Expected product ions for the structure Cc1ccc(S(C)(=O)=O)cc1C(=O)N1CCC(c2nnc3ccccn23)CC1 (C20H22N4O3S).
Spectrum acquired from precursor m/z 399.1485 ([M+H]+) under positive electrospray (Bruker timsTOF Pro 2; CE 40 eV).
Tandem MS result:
(107.0502, 5), (169.0328, 5) (C8H9O2S+), (197.0276, 100) (C9H9O3S+), (399.1498, 17) (C20H23N4O3S+)
Collision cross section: 187.7
